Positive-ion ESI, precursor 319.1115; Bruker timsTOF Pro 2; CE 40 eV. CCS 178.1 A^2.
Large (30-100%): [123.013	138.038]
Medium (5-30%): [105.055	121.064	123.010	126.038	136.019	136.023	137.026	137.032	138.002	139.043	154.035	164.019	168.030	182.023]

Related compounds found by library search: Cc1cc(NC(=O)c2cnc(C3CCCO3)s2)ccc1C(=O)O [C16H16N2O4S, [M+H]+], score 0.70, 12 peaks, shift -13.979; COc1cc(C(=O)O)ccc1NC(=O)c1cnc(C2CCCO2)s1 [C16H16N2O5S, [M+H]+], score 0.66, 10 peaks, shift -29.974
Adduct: [M+H]+
Exact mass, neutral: 318.1038
Neutral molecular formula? C16H18N2O3S
MS2 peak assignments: 164.019 C8H6NOS+; 138.038 C7H8NS+; 138.002 C6H4NOS+; 136.023 C7H6NS+; 126.038 C6H8NS+; 123.013 C6H5NS+; 121.064 C8H9O+
Structure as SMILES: O=C(NCCc1cccc(O)c1)c1cnc(C2CCCO2)s1
